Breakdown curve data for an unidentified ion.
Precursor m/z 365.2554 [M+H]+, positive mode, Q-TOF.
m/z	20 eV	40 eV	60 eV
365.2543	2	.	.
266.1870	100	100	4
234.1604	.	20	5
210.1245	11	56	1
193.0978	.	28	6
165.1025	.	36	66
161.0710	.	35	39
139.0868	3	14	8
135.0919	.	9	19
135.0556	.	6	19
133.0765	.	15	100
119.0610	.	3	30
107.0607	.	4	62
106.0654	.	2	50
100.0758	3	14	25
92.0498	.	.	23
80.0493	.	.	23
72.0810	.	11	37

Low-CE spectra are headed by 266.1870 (C14H24N3O2+); high-CE spectra are headed by 133.0765 (C8H9N2+).
1. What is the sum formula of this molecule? C19H32N4O3
2. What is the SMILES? COCCn1cc(C2C(CNC3CCOC3)CC(=O)N2C(C)(C)C)cn1
